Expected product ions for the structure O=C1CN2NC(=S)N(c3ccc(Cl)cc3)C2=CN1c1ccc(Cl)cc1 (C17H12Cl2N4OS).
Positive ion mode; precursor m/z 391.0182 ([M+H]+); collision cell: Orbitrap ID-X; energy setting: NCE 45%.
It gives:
strong (>30%): 238.020 [C10H9ClN3S+]
medium (5-30%): 127.018 140.026 [C7H7ClN+] 152.026 [C8H7ClN+] 165.021 [C8H6ClN2+] 166.029 179.037 [C9H8ClN2+] 180.045 189.035 [C9H7N3S+] 196.993 [C8H6ClN2S+] 203.051 [C10H9N3S+] 212.004 [C8H7ClN3S+] 222.996 224.004 [C9H7ClN3S+] 251.999 [C10H7ClN3OS+] 391.017 [C17H13Cl2N4OS+]
